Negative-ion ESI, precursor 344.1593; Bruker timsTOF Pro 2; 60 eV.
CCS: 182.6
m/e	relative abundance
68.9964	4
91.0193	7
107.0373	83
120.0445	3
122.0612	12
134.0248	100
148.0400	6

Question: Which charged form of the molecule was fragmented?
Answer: [M-H]-
Question: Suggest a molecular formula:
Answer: C16H22F3N3O2
Question: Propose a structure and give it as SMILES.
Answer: COc1cccc(NC(=O)CN2CCCN(CC(F)(F)F)CC2)c1
Question: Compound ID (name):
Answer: N-(3-methoxyphenyl)-2-[4-(2,2,2-trifluoroethyl)-1,4-diazepan-1-yl]acetamide
